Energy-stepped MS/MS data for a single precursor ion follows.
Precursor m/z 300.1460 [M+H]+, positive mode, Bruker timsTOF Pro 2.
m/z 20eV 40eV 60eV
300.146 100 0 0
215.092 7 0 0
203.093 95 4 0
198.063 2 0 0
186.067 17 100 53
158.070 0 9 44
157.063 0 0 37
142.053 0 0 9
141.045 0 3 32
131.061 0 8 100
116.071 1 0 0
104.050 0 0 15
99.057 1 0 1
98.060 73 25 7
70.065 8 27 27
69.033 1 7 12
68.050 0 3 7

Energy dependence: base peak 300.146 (C15H18N5O2+) at low CE -> 131.061 (C8H7N2+) at high CE.
{"fragments": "203.093 C10H11N4O+, 186.067 C10H8N3O+, 141.045 C9H5N2+, 131.061 C8H7N2+, 104.050 C7H6N+, 98.060 C5H8NO+, 70.065 C4H8N+, 69.033 C4H5O+", "formula": "C15H17N5O2", "smiles": "NC(=O)c1ccn(-c2ccccc2NC(=O)C2CCNC2)n1"}
